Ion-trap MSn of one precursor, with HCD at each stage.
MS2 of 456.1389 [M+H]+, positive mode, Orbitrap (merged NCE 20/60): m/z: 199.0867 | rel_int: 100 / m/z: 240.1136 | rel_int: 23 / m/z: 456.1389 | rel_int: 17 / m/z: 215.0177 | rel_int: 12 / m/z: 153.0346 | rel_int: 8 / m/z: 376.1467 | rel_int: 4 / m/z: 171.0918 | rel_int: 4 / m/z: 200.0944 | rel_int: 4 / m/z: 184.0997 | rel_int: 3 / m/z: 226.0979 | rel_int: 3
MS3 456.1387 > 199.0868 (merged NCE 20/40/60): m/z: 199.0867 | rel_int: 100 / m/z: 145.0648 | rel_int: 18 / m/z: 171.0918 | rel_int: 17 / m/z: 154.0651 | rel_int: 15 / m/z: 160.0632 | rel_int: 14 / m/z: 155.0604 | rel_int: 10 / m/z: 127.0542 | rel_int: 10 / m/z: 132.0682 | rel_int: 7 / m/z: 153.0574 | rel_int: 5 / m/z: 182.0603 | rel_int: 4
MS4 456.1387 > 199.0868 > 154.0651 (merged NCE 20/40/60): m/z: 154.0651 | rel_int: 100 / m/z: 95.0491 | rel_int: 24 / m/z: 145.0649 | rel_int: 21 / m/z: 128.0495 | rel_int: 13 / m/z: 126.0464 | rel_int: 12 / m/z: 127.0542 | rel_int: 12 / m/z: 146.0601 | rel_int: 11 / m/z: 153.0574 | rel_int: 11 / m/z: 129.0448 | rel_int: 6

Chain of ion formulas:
C23H23FN3O4S+ -(C11H12FNO3S)-> C12H11N2O+ -(CH3NO)-> C11H8N+
{"formula": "C23H22FN3O4S", "smiles": "Cc1c(C(=O)N2CCOc3ccc(-c4ccc(N)nc4)cc3C2)ccc(S(C)(=O)=O)c1F"}
